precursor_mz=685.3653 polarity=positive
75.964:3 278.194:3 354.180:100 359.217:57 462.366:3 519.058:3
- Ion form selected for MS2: [2M+Na]+
- Exact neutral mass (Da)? 331.1896
- State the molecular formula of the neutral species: C18H25N3O3
- Assigned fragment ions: 354.180 C18H25N3NaO3+
- MS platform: Bruker timsTOF Pro 2
- Collision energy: 20 eV
